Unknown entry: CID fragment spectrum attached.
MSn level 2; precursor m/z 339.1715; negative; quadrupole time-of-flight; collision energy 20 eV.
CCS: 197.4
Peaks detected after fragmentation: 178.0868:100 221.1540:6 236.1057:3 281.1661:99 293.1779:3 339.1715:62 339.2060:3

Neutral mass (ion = [M-H]-): 339.1715 + 1.0073 = 340.1788 Da.
Mass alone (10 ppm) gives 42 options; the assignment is C20H24N2O3, error +0.2 ppm, RDBE 10.
Here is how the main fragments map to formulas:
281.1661 C18H21N2O-, loss of C2H2O2
236.1057 C16H14NO-, loss of C4H9NO2
178.0868 C10H12NO2-, loss of C10H11NO
Candidate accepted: CN(C)C(=O)c1ccc(C)c(OCC(=O)Nc2ccc(C)c(C)c2)c1, C20H24N2O3.
